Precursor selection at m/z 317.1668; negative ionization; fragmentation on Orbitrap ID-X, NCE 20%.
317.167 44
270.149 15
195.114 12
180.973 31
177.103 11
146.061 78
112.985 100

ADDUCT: [M-H]-
CANDIDATE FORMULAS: C18H23FN2O2 (-0.9 ppm), C21H22N2O (+2.7 ppm), C13H23F5N2O (+3.2 ppm), C11H20F2N8O (+4.0 ppm); 15 CHNOPSFCl formulas within 5 ppm
FORMULA: C18H23FN2O2
GROUPS: amide; lactam; benzene ring; aryl fluoride
SMILES: Cc1cccc(F)c1CNC(=O)C1CC(=O)N(C2CCCC2)C1
